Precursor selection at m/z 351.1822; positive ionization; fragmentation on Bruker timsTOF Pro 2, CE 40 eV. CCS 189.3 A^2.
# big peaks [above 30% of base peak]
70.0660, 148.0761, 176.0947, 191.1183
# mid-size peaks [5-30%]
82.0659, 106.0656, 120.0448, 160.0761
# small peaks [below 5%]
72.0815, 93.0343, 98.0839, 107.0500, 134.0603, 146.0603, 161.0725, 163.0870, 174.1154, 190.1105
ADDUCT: [M+H]+
FORMULA: C20H22N4O2
FRAGMENTS: 191.1183 C11H15N2O+, 176.0947 C10H12N2O+, 148.0761 C9H10NO+
GROUPS: phenol; tertiary amine; aniline nitrogen; benzene ring; piperazine; pyrimidine
SMILES: C(c1nc2ccccc2c(=O)n1C)N1CCN(c2ccccc2O)CC1
NAME: 2-{[4-(2-hydroxyphenyl)piperazin-1-yl]methyl}-3-methyl-3,4-dihydroquinazolin-4-one
